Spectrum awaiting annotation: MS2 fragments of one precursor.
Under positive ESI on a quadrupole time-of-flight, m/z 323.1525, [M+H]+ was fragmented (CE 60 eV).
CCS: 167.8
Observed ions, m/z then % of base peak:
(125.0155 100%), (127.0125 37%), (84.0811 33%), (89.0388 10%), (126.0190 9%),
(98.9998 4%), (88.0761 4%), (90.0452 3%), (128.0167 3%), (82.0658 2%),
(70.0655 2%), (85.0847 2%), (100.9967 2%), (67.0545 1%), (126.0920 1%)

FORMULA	C17H23ClN2O2
SMILES	O=C(Cc1ccc(Cl)cc1)N1CCC(N2CCOCC2)CC1
